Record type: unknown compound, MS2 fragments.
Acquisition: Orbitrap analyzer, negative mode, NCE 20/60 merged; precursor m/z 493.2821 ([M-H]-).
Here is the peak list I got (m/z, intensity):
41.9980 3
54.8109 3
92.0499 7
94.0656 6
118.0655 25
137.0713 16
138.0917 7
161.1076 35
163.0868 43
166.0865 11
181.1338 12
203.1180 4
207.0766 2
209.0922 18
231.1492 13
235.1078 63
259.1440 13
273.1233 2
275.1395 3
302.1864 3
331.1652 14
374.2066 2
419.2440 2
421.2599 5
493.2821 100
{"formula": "C28H38N4O4", "smiles": "CCOC(=O)c1c(C)[nH]c(C(=O)N2CCC(C(C)C(=O)N3CCN(c4ccccc4)CC3)CC2)c1C"}
